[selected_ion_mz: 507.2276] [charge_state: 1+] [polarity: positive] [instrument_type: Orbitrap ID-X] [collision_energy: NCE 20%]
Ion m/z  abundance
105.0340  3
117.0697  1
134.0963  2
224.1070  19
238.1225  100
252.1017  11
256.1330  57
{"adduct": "[M+H]+", "neutral_mass": "506.2206", "precursor_ion": "C32H31N2O4+", "fragments": "256.1330 C16H18NO2+; 252.1017 C16H14NO2+; 238.1225 C16H16NO+; 224.1070 C15H14NO+", "diagnostic_ions": "105.0340 = benzoyl", "formula": "C32H30N2O4", "rdbe": "19", "class": "Organic acids and derivatives / Carboxylic acids and derivatives", "groups": "ester, amide, benzene ring", "smiles": "O=C(NC(COC(=O)C(Cc1ccccc1)NC(=O)c1ccccc1)Cc1ccccc1)c1ccccc1", "name": "Asperphenamate", "reported_from": "Penicillium spathulatum, Begonia nantoensis and others"}
